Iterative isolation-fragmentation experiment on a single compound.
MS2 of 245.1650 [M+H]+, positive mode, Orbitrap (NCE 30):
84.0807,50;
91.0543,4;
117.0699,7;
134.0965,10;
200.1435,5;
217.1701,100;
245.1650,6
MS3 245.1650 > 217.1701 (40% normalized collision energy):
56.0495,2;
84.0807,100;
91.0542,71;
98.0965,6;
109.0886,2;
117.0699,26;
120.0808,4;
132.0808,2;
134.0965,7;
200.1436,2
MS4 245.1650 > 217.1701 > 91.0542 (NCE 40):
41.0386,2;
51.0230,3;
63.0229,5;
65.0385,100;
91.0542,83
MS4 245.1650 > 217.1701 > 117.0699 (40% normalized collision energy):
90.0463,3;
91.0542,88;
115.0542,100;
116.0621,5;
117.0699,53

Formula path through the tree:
C15H21N2O+ -(CO)-> C14H21N2+ -(C7H14N2)-> C7H7+
C15H21N2O+ -(CO)-> C14H21N2+ -(C5H12N2)-> C9H9+
Q: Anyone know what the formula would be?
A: C15H20N2O
Q: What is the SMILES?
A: O=C1NC(Cc2ccccc2)CN2CCCCC12
Q: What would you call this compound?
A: Verruculotoxin
